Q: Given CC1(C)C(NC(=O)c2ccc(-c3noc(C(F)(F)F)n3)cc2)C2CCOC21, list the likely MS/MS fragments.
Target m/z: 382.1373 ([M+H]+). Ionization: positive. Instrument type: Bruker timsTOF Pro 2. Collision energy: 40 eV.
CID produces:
MZ: [241.022, 125.097, 107.086, 97.065, 213.028, 144.032, 95.085, 83.049]
intensity: [100, 18, 7, 6, 5, 4, 4, 3]
Collision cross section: 189.5
